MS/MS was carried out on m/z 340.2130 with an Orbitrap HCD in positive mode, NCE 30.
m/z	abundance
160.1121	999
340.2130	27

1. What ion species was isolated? [M+H]+
2. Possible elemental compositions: C19H25N5O (-0.6 ppm), C18H29NO5 (+3.4 ppm), C16H26FN5O2 (-3.9 ppm); 10 CHNOPSFCl formulas within 5 ppm
3. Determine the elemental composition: C19H25N5O
4. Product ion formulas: 160.1121 C11H14N+
5. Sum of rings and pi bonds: 10
6. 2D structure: Cc1nc2n(n1)CCCC2NC(=O)C(C)N1CCc2ccccc2C1
